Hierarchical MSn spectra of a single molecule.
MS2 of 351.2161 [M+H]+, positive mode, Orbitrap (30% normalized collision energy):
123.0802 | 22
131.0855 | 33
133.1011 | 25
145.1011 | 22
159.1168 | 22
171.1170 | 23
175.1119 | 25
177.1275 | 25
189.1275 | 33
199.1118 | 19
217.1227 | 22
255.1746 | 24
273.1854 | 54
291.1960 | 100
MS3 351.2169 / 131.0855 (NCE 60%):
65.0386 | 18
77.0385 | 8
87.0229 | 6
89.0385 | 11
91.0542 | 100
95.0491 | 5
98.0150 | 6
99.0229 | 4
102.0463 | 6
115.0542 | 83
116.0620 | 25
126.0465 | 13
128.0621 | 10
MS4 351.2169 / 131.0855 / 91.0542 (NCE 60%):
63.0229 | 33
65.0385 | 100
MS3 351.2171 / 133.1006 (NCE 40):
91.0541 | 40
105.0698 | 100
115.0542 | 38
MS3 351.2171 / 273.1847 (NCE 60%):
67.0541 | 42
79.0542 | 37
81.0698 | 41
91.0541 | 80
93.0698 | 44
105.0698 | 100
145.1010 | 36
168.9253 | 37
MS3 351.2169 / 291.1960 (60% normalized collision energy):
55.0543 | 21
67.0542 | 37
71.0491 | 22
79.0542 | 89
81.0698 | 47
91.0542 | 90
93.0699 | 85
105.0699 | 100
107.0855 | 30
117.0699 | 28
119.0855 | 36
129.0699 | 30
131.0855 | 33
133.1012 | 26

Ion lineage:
C20H31O5+, minus C10H20O5 gives C10H11+, minus C3H4 gives C7H7+
C20H31O5+, minus C10H18O5 gives C10H13+
C20H31O5+, minus C2H6O3 gives C18H25O2+
C20H31O5+, minus C2H4O2 gives C18H27O3+
{"formula": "C20H30O5", "smiles": "CCC=CCC1=C(CCCCC(CCC(=O)O)OC(C)=O)CCC1=O", "name": "4-acetyloxy-8-(3-oxo-2-pent-2-enylcyclopenten-1-yl)octanoic acid"}
